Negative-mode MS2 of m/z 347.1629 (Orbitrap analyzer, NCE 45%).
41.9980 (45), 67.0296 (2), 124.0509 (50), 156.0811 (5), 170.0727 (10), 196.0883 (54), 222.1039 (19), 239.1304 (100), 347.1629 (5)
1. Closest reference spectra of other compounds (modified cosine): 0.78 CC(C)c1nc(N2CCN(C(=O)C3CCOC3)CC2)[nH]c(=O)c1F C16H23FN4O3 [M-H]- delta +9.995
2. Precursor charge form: [M-H]-
3. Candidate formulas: C16H29FN2OS2 (-1.0 ppm), C11H21F5N6O (+1.4 ppm), C12H26F2N2O7 (-1.8 ppm), C16H21FN6O2 (-2.4 ppm), C24H22F2 (+3.5 ppm); 28 CHNOPSFCl formulas within 5 ppm
4. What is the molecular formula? C16H21FN6O2
5. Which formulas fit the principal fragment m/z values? 124.0509 C5H6N3O-, 41.9980 CNO-
6. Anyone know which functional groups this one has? amide, piperazine, pyrazole, pyrimidine, aryl fluoride
7. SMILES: CC(C)c1nc(N2CCN(C(=O)Cn3cccn3)CC2)[nH]c(=O)c1F
